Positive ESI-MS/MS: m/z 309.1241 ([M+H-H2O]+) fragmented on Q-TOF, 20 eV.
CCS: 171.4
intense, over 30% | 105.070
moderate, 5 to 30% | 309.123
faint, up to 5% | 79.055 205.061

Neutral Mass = 326.1267
Formula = C18H18N2O4
Groups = carboxylic acid; amide; benzene ring; pyridine
Smiles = C1(C(=O)O)CC1C(=O)Nc1cccn(Cc2ccc(C)cc2)c1=O
